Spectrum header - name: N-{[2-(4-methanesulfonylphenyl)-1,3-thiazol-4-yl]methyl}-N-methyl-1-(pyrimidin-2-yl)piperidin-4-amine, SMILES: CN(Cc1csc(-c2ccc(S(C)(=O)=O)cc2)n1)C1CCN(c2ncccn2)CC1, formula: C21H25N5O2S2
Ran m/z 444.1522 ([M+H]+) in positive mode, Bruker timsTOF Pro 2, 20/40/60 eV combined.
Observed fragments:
intense (30-100%)	162.104 [C9H12N3+] 444.153 [C21H26N5O2S2+] 108.056 [C5H6N3+] 134.072 [C7H8N3+]
moderate (5-30%)	295.058 252.016 [C11H10NO2S2+]
faint (0-5%)	79.029 [C4H3N2+]
Ion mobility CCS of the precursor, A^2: 209.0
